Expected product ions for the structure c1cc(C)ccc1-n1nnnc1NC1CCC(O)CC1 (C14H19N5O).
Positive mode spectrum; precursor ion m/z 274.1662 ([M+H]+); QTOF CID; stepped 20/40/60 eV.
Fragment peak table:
{"mz": [77.039, 79.055, 81.070, 91.055, 106.065, 148.087, 176.094, 274.166], "I": [0.07, 0.10, 0.11, 0.24, 0.22, 0.03, 1.00, 0.07]}
Ion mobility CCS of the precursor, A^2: 169.7
